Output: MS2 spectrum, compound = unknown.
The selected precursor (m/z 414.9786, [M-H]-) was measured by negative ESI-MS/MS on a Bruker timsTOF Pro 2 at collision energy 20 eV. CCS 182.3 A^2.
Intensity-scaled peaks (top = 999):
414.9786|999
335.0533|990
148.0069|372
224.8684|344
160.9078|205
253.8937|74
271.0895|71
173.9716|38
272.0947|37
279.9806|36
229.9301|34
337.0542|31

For [M-H]- the neutral molecule weighs 414.9786 + 1.0073 = 415.9859.
Allowing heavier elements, C15H17BrN2O3S2 fits at -1.3 ppm (RDBE 8).
Key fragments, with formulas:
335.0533 C15H15N2O3S2-, loss of hydrogen bromide (BrH)
253.8937 C5H5BrNO2S2-, loss of C10H11NO
224.8684 C4H2BrO2S2-, loss of C11H14N2O
160.9078 C4H2BrS-, loss of C11H14N2O3S
Structural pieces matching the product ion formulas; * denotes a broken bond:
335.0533 *c1ccc(S(=O)(=O)N(C)CC(=O)Nc2ccccc2CC)s1
253.8937 *N(C)S(=O)(=O)c1ccc(Br)s1
224.8684 *S(=O)(=O)c1ccc(Br)s1
160.9078 *c1ccc(Br)s1
What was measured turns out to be CCc1ccccc1NC(=O)CN(C)S(=O)(=O)c1ccc(Br)s1, i.e. C15H17BrN2O3S2.
